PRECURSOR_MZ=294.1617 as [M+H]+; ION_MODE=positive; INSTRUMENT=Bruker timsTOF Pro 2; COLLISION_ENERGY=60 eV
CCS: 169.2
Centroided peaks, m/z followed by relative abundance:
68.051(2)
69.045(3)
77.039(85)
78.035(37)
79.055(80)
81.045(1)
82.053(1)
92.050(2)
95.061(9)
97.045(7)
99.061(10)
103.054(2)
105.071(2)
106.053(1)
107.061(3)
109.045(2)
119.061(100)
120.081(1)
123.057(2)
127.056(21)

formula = C15H20FN3O2
smiles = COC1CC(c2ncc[nH]2)N(C(=O)C(F)=C2CCCC2)C1
